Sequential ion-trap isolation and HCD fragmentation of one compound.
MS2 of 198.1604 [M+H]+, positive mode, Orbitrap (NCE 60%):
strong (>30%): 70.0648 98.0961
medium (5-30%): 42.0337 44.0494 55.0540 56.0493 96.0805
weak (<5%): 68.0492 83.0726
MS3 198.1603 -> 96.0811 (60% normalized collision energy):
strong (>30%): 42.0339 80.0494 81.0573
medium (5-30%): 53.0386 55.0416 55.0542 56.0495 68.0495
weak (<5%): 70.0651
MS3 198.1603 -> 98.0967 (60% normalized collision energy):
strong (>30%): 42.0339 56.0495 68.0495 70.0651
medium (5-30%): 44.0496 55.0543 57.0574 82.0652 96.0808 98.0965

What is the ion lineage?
C10H20N3O+ -(C4H10N2O)-> C6H10N+
C10H20N3O+ -(C4H8N2O)-> C6H12N+
{"formula": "C10H19N3O", "smiles": "CN1CCCC(N2CCNCC2=O)C1"}
